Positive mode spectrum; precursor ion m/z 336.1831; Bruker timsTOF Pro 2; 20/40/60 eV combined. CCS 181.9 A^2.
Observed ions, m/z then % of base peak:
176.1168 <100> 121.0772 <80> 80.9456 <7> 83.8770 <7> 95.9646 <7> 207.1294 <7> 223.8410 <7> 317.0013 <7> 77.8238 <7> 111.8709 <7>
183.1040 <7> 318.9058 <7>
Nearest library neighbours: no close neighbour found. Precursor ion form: [M+H]+. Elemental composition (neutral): C19H21N5O. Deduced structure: c1ccc(-c2noc(CCN3CCN(c4ccccn4)CC3)n2)cc1.
